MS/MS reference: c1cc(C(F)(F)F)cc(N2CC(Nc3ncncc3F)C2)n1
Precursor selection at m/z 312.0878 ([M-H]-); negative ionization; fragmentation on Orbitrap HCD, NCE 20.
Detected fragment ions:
strong (>30%): 161.033 312.087
medium (5-30%): 112.031 126.047 138.047 185.032 272.075 292.081
weak (<5%): 167.042 175.048 187.048 252.069
